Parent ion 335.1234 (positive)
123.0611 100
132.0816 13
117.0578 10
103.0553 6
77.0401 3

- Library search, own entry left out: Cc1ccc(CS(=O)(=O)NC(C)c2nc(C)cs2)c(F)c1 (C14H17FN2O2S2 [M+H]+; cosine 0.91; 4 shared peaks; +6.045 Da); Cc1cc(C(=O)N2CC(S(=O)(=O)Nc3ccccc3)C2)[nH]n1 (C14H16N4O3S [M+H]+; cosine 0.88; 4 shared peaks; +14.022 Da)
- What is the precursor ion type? [M+H]+
- Formula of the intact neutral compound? C17H19FN2O2S
- Composition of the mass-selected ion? C17H20FN2O2S+
- Neutral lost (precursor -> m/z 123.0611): C9H12N2O2S
- Connectivity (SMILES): Cc1ccc(CS(=O)(=O)NCC2(c3ccccn3)CC2)c(F)c1
- Instrument: Bruker timsTOF Pro 2
- Energy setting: 40 eV
- CCS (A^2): 174.5
